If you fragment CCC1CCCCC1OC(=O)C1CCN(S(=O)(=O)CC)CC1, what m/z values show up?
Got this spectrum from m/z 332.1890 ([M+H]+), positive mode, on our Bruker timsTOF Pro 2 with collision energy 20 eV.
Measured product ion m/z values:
111.1175 : 11% <C8H15+>; 112.0765 : 2% <C6H10NO+>
128.0712 : 8% <C6H10NO2+>; 130.0867 : 7% <C6H12NO2+>
176.0746 : 33% <C7H14NO2S+>; 204.0693 : 37% <C8H14NO3S+>
222.0802 : 27% <C8H16NO4S+>; 238.1800 : 3% <C14H24NO2+>
239.1885 : 3% <C14H25NO2+>; 332.1893 : 100% <C16H30NO4S+>
CCS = 186.2
